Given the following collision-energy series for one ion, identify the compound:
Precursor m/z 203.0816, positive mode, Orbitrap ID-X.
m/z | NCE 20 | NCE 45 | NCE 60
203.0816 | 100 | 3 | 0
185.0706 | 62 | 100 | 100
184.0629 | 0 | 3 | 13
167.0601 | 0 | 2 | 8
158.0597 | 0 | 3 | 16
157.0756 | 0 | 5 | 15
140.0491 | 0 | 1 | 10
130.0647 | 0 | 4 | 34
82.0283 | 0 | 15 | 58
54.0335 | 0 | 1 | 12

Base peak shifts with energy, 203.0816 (C11H11N2O2+) first, then 185.0706 (C11H9N2O+) at the top of the ramp.
Question: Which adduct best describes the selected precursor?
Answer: [M+H]+
Question: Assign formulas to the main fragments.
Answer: 185.0706 C11H9N2O+, 184.0629 C11H8N2O+, 158.0597 C10H8NO+, 157.0756 C10H9N2+
Question: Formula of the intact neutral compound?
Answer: C11H10N2O2
Question: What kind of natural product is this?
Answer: Alkaloids > Anthranilic acid alkaloids
Question: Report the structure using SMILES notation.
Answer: c12ccccc1nc1n(c2=O)CCC1O
Question: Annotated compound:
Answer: Vasicinone
